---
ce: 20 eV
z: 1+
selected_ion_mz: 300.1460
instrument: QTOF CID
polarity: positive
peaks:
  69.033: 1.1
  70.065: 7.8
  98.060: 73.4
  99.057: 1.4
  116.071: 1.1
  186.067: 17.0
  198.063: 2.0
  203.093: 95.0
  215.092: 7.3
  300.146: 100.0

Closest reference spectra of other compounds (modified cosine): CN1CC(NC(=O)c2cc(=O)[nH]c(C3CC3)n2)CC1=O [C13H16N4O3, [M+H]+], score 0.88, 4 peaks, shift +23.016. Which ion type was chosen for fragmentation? [M+H]+. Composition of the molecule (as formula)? C15H17N5O2. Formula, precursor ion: C15H18N5O2+. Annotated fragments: 215.092 C11H11N4O+, 203.093 C10H11N4O+, 186.067 C10H8N3O+, 98.060 C5H8NO+, 70.065 C4H8N+. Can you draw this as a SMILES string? NC(=O)c1ccn(-c2ccccc2NC(=O)C2CCNC2)n1. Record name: 1-{2-[(3S)-pyrrolidine-3-amido]phenyl}-1H-pyrazole-3-carboxamide.
